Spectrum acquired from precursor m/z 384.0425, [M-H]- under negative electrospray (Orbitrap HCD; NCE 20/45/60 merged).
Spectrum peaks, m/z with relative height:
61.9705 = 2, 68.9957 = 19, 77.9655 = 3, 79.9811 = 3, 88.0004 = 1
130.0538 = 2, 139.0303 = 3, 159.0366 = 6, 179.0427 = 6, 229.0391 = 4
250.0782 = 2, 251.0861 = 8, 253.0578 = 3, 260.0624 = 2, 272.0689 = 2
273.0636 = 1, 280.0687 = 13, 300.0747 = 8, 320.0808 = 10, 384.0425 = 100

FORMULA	C16H11F4N3O2S
NAME	Mavacoxib
SMILES	NS(=O)(=O)c1ccc(-n2nc(C(F)(F)F)cc2-c2ccc(F)cc2)cc1
